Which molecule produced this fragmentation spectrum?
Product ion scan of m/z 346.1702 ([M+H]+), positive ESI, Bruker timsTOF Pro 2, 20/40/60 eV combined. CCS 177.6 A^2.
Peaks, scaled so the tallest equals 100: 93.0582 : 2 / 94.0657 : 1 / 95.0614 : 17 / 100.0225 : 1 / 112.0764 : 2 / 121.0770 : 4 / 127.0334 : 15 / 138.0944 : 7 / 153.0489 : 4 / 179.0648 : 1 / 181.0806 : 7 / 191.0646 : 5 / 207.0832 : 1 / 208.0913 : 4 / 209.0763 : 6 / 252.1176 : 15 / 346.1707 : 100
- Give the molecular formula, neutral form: C17H23N5OS
- Structure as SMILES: Cc1csc(N2CCC(C(=O)NCCNc3ccncc3)CC2)n1
